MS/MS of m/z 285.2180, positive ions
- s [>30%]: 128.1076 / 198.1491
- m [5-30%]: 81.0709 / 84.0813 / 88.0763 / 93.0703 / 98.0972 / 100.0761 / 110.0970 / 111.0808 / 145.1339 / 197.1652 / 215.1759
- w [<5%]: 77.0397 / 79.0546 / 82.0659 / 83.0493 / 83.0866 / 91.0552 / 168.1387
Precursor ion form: [M+H]+
Monoisotopic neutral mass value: 284.2100
Provide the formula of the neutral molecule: C15H28N2O3
Peak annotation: 198.1491 C11H20NO2+, 197.1652 C11H21N2O+, 128.1076 C7H14NO+
Identify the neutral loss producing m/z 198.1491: C4H9NO
Please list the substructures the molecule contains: amide
Name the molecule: N-{[4-(butanamidomethyl)oxan-4-yl]methyl}butanamide
Identify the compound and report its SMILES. CCCC(=O)NCC1(CNC(=O)CCC)CCOCC1
Which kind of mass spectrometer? Bruker timsTOF Pro 2
Which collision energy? 40 eV
CCS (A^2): 171.4
